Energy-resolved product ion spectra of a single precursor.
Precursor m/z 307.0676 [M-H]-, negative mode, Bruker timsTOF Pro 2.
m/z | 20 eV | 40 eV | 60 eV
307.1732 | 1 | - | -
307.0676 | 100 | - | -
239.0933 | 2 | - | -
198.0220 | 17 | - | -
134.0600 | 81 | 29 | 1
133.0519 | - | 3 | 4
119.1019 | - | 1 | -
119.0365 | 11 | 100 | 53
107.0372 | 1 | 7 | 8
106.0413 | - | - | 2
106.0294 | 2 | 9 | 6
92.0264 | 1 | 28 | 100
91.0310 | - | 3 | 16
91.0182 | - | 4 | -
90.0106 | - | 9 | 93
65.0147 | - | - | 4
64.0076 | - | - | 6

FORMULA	C13H13FN4O2S
SMILES	CCn1ncc(C#N)c1NS(=O)(=O)Cc1ccccc1F
